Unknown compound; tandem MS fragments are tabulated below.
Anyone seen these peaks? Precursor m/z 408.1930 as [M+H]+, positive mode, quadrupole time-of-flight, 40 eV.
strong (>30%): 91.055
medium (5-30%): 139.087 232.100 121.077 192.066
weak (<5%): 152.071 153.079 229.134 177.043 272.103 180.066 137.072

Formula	C23H25N3O4
Smiles	COc1ccc(NC(=O)C2CCOC2c2cnn(Cc3ccccc3)c2)cc1OC
Name	(2S,3S)-2-(1-benzyl-1H-pyrazol-4-yl)-N-(3,4-dimethoxyphenyl)oxolane-3-carboxamide
